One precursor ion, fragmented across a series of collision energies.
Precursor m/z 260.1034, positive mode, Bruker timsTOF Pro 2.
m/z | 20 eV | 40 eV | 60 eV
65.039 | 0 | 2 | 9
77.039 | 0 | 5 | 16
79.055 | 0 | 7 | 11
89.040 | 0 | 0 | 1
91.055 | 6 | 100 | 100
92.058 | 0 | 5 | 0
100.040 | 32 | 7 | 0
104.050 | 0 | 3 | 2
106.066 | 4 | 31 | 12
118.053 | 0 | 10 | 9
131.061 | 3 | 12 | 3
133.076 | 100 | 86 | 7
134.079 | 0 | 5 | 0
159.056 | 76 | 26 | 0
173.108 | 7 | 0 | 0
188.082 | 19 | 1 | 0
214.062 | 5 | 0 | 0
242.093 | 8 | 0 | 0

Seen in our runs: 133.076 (C8H9N2+) tops the low-energy scan, 91.055 (C7H7+) tops the high-energy scan.
Ion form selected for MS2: [M+H]+
What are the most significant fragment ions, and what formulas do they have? 188.082 C10H10N3O+, 159.056 C9H7N2O+, 133.076 C8H9N2+, 131.061 C8H7N2+, 100.040 C4H6NO2+, 91.055 C7H7+, 79.055 C6H7+, 77.039 C6H5+
Which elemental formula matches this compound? C13H13N3O3
Putative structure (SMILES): Cc1ccc(-c2noc(C3CCOC(=O)N3)n2)cc1
